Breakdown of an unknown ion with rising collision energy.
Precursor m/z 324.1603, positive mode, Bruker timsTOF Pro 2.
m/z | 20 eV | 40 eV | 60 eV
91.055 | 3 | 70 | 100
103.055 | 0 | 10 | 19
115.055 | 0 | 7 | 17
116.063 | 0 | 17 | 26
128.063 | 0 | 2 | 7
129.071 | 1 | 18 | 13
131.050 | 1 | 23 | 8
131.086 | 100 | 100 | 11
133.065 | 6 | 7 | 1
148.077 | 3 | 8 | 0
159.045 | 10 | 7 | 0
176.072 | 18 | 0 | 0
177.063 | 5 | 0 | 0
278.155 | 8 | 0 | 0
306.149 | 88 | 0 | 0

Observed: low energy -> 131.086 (C10H11+) base peak; high energy -> 91.055 (C7H7+) base peak.
adduct	[M+H]+
fragments	306.149 C20H20NO2+, 176.072 C10H10NO2+, 159.045 C10H7O2+, 131.086 C10H11+, 131.050 C9H7O+, 129.071 C10H9+, 116.063 C9H8+, 115.055 C9H7+
formula	C20H21NO3
smiles	O=C(CCc1ccccc1C(=O)O)NC1CC(c2ccccc2)C1
